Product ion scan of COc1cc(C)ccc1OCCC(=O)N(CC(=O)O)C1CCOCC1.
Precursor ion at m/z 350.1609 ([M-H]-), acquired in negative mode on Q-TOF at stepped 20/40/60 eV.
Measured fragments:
82.0288|2 = C4H4NO-
84.0446|7 = C4H6NO-
120.0814|10 = C8H10N-
122.0371|91 = C7H6O2-
137.0605|38 = C8H9O2-
138.0919|3 = C8H12NO-
166.0870|10 = C9H12NO2-
168.1027|28 = C9H14NO2-
212.0926|100 = C10H14NO4-
